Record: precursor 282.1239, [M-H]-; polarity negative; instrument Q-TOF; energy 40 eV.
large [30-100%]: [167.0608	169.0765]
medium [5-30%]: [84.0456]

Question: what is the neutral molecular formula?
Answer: C16H17N3O2
Question: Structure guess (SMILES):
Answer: O=C(Nc1cccnc1-c1ccccc1)N1CCC(O)C1
